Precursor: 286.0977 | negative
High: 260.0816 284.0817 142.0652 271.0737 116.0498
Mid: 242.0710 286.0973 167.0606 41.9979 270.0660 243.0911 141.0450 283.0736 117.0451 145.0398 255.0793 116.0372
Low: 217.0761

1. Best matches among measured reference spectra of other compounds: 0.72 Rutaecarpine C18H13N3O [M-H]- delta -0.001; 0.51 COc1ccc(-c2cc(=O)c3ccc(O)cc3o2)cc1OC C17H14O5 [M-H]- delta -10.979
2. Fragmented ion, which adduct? [M-H]-
3. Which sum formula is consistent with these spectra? C18H13N3O
4. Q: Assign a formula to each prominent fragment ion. 271.0737 C17H9N3O-; 270.0660 C17H8N3O-; 260.0816 C16H10N3O-; 242.0710 C16H8N3-; 142.0652 C10H8N-; 141.0450 C9H5N2-; 116.0498 C8H6N-; 41.9979 CNO-
5. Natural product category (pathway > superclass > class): Alkaloids / Tryptophan alkaloids
6. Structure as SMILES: O=c1c2cnccc2cc2n1CCc1c-2[nH]c2ccccc12
7. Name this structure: Parvine
8. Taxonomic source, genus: Sarcocephalus
9. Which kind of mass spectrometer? Orbitrap ID-X
10. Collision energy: NCE 75
